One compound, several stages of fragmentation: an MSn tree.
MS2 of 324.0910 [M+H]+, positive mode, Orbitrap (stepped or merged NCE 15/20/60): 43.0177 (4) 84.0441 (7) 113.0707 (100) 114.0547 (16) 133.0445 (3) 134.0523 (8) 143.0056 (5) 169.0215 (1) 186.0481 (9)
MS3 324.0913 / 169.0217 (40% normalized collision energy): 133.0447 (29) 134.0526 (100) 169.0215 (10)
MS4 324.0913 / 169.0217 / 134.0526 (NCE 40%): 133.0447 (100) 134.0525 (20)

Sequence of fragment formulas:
C15H16ClFN3O2+, minus C6H9N3O2 gives C9H7ClF+, minus Cl gives C9H7F+
Molecular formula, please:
C15H15ClFN3O2
What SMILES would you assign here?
Cc1cc(CNC(=O)NC2CC2c2ccc(Cl)c(F)c2)no1
